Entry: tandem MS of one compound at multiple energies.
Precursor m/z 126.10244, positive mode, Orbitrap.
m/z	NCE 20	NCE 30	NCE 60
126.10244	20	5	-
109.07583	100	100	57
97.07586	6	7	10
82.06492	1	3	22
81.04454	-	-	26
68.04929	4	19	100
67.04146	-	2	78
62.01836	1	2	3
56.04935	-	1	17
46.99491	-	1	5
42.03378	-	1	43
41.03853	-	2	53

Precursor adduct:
[M+H]+
Label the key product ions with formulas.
109.07583 C6H9N2+; 97.07586 C5H9N2+; 81.04454 C4H5N2+; 42.03378 C2H4N+
Chemical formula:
C6H11N3
Biosynthetic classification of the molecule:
Alkaloids / Histidine alkaloids / Imidazole alkaloids
What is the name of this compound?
1-Methylhistamine
Give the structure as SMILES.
c1(CCN)cn(C)cn1
Producer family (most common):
Hominidae
